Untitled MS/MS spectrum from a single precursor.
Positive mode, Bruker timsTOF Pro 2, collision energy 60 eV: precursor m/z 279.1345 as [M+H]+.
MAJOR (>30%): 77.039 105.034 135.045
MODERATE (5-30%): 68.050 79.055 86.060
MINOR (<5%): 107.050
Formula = C14H18N2O4
Smiles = CN(Cc1ccc2c(c1)OCO2)C(=O)C1CC(O)CN1
